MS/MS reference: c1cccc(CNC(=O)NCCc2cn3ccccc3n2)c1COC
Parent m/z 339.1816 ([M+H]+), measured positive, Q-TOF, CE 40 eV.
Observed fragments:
m/z|norm. int. %
105.0705|3
132.0688|8
133.0764|8
145.0766|43
162.1033|6
188.0824|100
CCS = 180.6
